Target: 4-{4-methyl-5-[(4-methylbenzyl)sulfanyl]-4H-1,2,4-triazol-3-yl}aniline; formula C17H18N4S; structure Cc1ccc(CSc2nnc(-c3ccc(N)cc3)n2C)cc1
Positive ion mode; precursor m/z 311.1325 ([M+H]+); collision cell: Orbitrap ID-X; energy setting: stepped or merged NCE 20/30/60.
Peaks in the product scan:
57.0446|4
79.0540|6 (C6H7+)
105.0696|79 (C8H9+)
107.0601|4
134.0710|4
151.0322|6
207.0698|100 (C9H11N4S+)
311.1320|76 (C17H19N4S+)
